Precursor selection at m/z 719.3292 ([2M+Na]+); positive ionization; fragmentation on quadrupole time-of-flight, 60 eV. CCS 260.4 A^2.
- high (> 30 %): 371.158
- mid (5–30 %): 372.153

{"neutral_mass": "348.1685", "formula": "C18H24N2O5", "fragments": "371.158 C18H24N2NaO5+", "rdbe": "8"}
